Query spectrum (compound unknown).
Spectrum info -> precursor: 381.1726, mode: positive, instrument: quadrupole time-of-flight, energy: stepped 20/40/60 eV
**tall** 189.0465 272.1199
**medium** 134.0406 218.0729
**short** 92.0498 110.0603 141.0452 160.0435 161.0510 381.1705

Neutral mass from [M+H]+: 381.1726 - 1.0073 = 380.1653 Da.
10 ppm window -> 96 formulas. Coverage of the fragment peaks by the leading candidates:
C21H21FN4O2 +1.2 ppm, 100%
C18H22F2N4O3 -1.8 ppm, 100%
C16H22ClFN8 +3.5 ppm, 100%
C18H22F2N4O3 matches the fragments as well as C21H21FN4O2; still, the formula is C21H21FN4O2 (+1.2 ppm, RDBE 13).
Subformula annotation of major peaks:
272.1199 C15H15FN3O+, loss of C6H7NO
218.0729 C11H9FN3O+, loss of C10H13NO
189.0465 C10H6FN2O+, loss of C11H16N2O
Matched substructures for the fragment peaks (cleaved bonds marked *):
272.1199 *C1CCN(C(=O)c2ccn(-c3ccccc3F)n2)CC1
189.0465 *C(=O)c1ccn(-c2ccccc2F)n1
Hence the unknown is Cc1cccnc1OC1CCN(C(=O)c2ccn(-c3ccccc3F)n2)CC1, corresponding to C21H21FN4O2.
